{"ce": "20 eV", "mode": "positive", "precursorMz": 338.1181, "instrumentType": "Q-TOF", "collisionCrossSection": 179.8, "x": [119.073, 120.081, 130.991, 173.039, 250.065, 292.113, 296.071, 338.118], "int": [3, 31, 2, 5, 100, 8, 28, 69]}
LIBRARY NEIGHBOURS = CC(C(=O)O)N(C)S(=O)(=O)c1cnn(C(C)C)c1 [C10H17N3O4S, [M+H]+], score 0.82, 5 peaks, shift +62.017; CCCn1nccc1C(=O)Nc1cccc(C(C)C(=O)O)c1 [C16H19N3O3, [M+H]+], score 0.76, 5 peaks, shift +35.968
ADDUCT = [M+H]+
FORMULA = C15H19N3O4S
FRAGMENTS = 296.071 C12H14N3O4S+; 292.113 C14H18N3O2S+; 250.065 C11H12N3O2S+; 120.081 C8H10N+; 119.073 C8H9N+
DIAGNOSTIC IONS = 120.081 = phenylalanine immonium
SMILES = CC(C)n1cc(S(=O)(=O)NC(Cc2ccccc2)C(=O)O)cn1
